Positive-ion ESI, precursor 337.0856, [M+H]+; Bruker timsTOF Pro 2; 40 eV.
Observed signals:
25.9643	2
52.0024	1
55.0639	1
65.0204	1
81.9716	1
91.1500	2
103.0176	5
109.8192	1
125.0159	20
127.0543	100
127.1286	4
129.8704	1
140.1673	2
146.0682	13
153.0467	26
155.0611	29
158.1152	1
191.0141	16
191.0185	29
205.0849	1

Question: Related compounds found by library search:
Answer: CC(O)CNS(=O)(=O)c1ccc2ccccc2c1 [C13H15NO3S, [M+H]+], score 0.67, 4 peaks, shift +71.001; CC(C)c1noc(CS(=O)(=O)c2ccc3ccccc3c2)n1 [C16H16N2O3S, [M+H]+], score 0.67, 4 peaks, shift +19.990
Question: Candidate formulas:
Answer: C15H16N2O5S (+1.0 ppm), C16H17FN2OS2 (+5.0 ppm), C11H17F4O5P (+10.0 ppm); 102 CHNOPSFCl formulas within 10 ppm
Question: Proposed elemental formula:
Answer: C15H16N2O5S
Question: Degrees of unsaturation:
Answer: 9
Question: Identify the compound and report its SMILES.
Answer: NC(=O)COC(=O)CCNS(=O)(=O)c1ccc2ccccc2c1
